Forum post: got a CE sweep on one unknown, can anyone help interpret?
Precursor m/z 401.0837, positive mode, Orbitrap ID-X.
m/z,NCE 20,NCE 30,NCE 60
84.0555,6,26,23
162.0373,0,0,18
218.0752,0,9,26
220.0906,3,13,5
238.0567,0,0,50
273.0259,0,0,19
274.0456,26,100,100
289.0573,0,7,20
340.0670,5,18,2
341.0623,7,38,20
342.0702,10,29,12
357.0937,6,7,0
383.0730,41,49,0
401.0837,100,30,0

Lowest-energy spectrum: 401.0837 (C19H18ClN4O2S+) on top. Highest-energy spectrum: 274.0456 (C15H13ClNS+) on top.
Adduct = [M+H]+
Formula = C19H17ClN4O2S
Smiles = Cc1sc2c(c1C)C(c1ccc(Cl)cc1)=NC(CC(=O)O)c1nnc(C)n1-2
